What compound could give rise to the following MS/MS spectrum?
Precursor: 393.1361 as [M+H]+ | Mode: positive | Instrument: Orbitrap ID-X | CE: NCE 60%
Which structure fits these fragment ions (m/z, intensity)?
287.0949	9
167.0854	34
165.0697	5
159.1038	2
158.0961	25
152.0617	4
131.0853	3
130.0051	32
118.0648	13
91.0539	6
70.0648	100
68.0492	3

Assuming [M+H]+, subtracting the adduct gives 393.1361 - 1.0073 = 392.1288 Da for the neutral.
Accurate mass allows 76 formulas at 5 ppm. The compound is C23H21ClN2O2 (-0.8 ppm, 14 rings plus double bonds).
Breaking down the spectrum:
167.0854 C13H11+, loss of C10H11ClN2O2
158.0961 C11H12N+, loss of C12H10ClNO2
130.0051 C5H5ClNO+, loss of C18H17NO
118.0648 C8H8N+, loss of C15H14ClNO2
70.0648 C4H8N+, loss of C19H14ClNO2; pyrrolinium (proline/pyrrolidine immonium)
These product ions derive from O=C(C(c1ccccc1)c1ccccc1)N1CCC(Oc2ccncc2Cl)C1, molecular formula C23H21ClN2O2.
Stereochemistry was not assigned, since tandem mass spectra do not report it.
